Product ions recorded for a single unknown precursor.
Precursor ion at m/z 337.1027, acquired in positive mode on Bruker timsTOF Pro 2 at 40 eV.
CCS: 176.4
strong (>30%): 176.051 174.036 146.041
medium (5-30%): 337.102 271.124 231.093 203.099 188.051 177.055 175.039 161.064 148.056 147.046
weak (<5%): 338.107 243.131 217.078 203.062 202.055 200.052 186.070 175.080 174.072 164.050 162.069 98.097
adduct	[M+H]+
neutral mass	336.0944
formula	C16H17FN2O3S
rdbe	9
groups	amide; benzene ring; pyridine; aryl fluoride
smiles	CC1CCN(C(=O)c2cnc3ccc(F)cc3c2)CCS1(=O)=O
